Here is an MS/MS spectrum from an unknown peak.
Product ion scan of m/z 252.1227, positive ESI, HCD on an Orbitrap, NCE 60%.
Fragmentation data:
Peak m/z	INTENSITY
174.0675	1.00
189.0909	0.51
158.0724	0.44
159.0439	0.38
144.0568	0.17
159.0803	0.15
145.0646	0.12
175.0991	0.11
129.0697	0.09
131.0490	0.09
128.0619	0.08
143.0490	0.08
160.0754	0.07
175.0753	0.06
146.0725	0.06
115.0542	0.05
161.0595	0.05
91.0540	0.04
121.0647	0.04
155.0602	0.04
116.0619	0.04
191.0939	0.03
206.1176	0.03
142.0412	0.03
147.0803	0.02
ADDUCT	[M+H]+
FORMULA	C13H17NO4
GROUPS	carboxylic acid, methoxy, primary amine, benzene ring
SMILES	COc1ccc(OC)c2c1CCC(N)(C(=O)O)C2
